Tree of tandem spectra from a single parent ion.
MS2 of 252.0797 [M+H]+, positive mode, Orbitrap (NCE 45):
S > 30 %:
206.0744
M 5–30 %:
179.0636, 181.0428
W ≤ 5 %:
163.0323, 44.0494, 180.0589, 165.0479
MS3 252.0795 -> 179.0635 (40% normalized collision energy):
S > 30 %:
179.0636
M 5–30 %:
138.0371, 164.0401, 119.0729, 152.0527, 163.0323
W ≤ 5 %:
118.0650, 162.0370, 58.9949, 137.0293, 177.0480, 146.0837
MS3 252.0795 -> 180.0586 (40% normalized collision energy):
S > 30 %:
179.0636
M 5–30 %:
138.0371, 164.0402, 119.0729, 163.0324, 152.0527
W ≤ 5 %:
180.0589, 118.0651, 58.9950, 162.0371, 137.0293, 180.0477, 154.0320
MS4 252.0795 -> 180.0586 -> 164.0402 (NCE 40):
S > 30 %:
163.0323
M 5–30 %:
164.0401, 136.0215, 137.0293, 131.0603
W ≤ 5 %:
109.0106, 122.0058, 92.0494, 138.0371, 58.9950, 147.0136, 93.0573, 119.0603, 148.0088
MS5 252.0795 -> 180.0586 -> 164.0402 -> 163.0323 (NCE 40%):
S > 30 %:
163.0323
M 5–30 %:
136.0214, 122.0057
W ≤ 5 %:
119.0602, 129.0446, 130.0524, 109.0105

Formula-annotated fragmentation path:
C11H14N3O2S+ -(C3H4O2)-> C8H10N3S+ -(H2N)-> C8H8N2S+ -(H)-> C8H7N2S+
Deduce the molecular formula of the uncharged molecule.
C11H13N3O2S
Name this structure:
2-(5,6-Dimethyl-thieno[2,3-d]pyrimidin-4-ylamino)-propionic acid
Proposed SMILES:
Cc1sc2ncnc(NC(C)C(=O)O)c2c1C
